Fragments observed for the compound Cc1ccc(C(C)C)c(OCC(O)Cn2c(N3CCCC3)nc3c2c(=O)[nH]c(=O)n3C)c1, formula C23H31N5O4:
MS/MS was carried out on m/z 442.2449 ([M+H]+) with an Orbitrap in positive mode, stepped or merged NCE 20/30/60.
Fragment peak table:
107.0602 7
119.0854 8 C9H11+
121.0646 7 C8H9O+
125.0708 17
135.0802 8 C9H11O+
147.0802 12 C10H11O+
154.0609 15
193.1082 8
234.0986 14 C10H12N5O2+
235.1065 8
236.1141 14 C10H14N5O2+
248.1140 7 C11H14N5O2+
274.1299 8 C13H16N5O2+
292.1406 58 C13H18N5O3+
400.1977 22 C20H26N5O4+
442.2445 100 C23H32N5O4+
